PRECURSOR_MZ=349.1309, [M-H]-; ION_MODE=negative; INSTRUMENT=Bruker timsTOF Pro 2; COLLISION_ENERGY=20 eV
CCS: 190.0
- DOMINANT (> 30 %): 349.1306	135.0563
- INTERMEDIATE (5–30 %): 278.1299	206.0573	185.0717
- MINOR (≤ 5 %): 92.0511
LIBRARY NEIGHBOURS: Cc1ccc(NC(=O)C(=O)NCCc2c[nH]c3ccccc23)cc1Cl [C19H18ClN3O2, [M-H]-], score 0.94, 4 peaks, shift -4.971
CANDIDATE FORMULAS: C19H18N4O3 (+0.8 ppm), C11H22F4N4O2S (-5.1 ppm), C13H23ClN4O5 (+7.1 ppm); 76 CHNOPSFCl formulas within 10 ppm
FORMULA: C19H18N4O3
GROUPS: amide, benzene ring, indole
SMILES: C(N)(=O)c1ccc(NC(=O)C(=O)NCCc2c[nH]c3ccccc23)cc1
NAME: N'-(4-carbamoylphenyl)-N-[2-(1H-indol-3-yl)ethyl]ethanediamide
